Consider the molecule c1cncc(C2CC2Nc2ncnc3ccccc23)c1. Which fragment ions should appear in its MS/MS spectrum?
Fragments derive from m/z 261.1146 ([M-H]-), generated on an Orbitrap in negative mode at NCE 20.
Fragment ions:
strong (>30%): 261.1137 [C16H13N4-]
medium (5-30%): 144.0561 [C8H6N3-] 234.1029 [C15H12N3-]
